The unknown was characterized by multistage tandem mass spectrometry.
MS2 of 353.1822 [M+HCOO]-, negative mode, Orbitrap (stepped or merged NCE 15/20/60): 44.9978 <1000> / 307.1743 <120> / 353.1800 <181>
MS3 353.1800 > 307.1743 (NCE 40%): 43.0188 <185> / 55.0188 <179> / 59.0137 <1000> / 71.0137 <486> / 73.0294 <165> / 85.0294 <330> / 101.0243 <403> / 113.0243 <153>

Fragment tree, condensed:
C15H29O9- -(CH2O2)-> C14H27O7-
Based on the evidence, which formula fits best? C14H28O7. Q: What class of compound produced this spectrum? Fatty acyl glycosides. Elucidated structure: OC(CCOC1OC(CO)C(O)C(O)C1O)CCC(C)C.
